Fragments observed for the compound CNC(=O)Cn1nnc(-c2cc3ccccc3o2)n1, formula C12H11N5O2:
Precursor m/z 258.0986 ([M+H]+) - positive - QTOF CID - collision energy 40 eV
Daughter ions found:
{"moz": [72.045, 89.040, 104.049, 115.041, 116.050, 131.049, 132.047, 143.037, 144.045, 145.077, 158.049, 158.061],
 "i": [63, 12, 3, 3, 13, 8, 8, 29, 85, 2, 14, 100],
 "annotation": ["C3H6NO+", "C7H5+", "", "", "", "", "", "", "", "", "", ""]}
